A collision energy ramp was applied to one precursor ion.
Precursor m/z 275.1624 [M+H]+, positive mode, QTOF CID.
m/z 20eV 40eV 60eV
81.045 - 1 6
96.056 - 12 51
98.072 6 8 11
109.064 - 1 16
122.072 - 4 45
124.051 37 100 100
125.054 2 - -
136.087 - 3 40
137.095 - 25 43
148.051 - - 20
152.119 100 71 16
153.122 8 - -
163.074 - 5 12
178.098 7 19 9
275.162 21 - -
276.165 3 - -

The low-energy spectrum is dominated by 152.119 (C8H14N3+), the high-energy spectrum by 124.051 (C5H6N3O+).
{"formula": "C13H18N6O", "smiles": "Cn1ccc(NC(=O)Nc2ccc(C(C)(C)C)nn2)n1"}
